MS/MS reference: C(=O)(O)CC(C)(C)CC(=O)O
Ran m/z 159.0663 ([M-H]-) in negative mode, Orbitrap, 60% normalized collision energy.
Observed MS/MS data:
major | 41.003 / 44.998 / 115.076
moderate | 59.013
